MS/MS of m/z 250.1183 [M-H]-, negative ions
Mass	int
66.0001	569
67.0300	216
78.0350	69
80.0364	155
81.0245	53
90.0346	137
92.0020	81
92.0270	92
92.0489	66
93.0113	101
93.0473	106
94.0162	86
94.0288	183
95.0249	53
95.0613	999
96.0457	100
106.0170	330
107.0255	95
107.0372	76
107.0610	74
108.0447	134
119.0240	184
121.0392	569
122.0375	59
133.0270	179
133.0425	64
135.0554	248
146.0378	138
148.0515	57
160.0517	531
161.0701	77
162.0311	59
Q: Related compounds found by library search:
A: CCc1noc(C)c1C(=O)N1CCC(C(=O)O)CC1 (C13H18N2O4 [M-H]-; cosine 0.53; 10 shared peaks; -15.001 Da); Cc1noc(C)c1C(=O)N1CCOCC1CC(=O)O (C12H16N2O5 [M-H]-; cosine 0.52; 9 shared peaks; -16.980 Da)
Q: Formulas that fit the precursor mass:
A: C10H16F3N3O (+4.1 ppm), C12H17N3O3 (-5.6 ppm), C13H15F2N3 (+8.7 ppm); 8 CHNOPSFCl formulas within 10 ppm
Q: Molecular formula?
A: C12H17N3O3
Q: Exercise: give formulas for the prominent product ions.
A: 121.0392 C6H5N2O-, 95.0613 C5H7N2-, 66.0001 C3NO-
Q: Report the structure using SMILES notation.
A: CCn1cc(C(=O)N(C2CC2)C(C)C(=O)O)cn1
Q: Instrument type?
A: Bruker timsTOF Pro 2
Q: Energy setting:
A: 60 eV
Q: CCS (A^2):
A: 160.8
